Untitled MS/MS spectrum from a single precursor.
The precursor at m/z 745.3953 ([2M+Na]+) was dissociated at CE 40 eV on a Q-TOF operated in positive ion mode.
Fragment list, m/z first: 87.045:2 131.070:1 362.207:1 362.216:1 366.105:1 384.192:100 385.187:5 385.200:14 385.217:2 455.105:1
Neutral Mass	361.2015
Formula	C20H23N7
Rdbe	13
Groups	pyridine; pyrimidine
Smiles	Cc1ccc(N2CCCN(c3cc(C)nc(-c4ccccn4)n3)CC2)nn1
